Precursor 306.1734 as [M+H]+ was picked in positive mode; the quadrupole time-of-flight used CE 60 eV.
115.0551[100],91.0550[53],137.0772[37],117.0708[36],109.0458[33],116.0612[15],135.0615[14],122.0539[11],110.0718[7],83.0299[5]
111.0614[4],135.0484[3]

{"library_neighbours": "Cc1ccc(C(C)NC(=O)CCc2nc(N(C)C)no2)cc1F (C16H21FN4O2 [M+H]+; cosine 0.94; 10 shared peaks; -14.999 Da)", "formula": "C15H20FN5O", "fragments": "137.0772 C9H10F+, 135.0615 C9H8F+, 122.0539 C8H7F+, 110.0718 C5H8N3+, 109.0458 C7H6F+", "smiles": "Cc1cc(F)ccc1C(C)n1cc(C(C)(C)NC(N)=O)nn1"}
